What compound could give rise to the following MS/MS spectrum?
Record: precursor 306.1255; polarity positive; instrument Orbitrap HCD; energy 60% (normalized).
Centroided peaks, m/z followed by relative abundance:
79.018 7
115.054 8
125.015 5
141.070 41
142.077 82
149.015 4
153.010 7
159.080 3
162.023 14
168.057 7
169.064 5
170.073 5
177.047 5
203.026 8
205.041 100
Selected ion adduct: [M+H]+. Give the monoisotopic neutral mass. 305.1183. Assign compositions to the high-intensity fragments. 205.041 C12H10ClO+; 142.077 C11H10+; 141.070 C11H9+. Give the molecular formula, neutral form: C17H20ClNO2. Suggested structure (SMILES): Cc1c(Cl)cccc1-c1ccc(CNCC2CCCO2)o1.
